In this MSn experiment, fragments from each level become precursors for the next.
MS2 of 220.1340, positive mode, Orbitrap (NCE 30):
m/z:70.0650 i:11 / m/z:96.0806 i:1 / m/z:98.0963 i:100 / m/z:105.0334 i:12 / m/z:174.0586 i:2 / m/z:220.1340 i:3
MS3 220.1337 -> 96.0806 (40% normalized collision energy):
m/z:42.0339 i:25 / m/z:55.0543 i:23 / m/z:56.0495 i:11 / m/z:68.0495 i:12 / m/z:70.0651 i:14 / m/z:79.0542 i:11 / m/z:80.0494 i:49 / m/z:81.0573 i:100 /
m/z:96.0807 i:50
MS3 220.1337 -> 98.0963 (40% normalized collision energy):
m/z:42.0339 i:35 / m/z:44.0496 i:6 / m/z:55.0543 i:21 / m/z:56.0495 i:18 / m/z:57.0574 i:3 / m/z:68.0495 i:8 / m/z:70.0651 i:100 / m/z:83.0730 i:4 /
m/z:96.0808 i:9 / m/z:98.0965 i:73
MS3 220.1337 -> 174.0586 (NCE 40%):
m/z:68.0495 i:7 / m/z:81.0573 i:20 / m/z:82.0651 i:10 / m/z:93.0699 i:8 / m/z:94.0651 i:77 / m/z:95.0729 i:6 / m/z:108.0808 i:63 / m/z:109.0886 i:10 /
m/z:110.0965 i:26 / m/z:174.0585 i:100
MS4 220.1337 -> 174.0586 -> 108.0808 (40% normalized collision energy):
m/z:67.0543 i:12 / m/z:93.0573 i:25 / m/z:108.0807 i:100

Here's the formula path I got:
C13H18NO2+ -(C7H8O2)-> C6H10N+
C13H18NO2+ -(C7H6O2)-> C6H12N+
Ion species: [M+H]+
Molecular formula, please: C13H17NO2
Known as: (S)-UFR2709
Structure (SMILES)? CN1CCCC1COC(=O)c1ccccc1
